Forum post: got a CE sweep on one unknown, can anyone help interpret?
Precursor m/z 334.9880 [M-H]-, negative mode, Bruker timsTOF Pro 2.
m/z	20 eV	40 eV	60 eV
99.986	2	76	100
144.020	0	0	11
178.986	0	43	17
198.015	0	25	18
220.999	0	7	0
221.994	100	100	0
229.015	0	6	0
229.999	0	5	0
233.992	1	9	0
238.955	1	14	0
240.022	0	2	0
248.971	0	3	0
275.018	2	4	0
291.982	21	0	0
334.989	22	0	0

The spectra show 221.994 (C8H4ClF3NO-) as the strongest signal at low energy, with 99.986 (C3H2NOS-) taking its place at high energy.
{"fragments": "221.994 C8H4ClF3NO-, 99.986 C3H2NOS-", "formula": "C12H8ClF3N2O2S", "smiles": "O=C(NCc1csc(=O)[nH]1)c1cc(Cl)cc(C(F)(F)F)c1"}
